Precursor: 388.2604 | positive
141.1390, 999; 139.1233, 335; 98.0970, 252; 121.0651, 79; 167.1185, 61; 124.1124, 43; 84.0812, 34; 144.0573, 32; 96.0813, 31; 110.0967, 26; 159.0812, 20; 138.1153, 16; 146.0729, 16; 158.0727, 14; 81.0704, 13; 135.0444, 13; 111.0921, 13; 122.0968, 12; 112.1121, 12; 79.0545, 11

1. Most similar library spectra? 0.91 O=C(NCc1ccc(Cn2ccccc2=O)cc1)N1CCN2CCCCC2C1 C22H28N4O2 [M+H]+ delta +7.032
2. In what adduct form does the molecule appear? [M+H]+
3. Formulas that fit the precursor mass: C15H33N9OS (+0.6 ppm), C12H34FN9O2S (-2.3 ppm), C22H33N3O3 (+2.4 ppm), C19H37N3O3S (-6.3 ppm); 31 CHNOPSFCl formulas within 10 ppm
4. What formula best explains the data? C22H33N3O3
5. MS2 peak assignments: 141.1390 C8H17N2+, 139.1233 C8H15N2+, 98.0970 C6H12N+
6. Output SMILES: C1CN(C(=O)NCC2(c3ccc(OC)cc3)CCOCC2)CC2CCCCN12
7. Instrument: Bruker timsTOF Pro 2
8. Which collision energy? 60 eV
9. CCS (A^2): 189.7
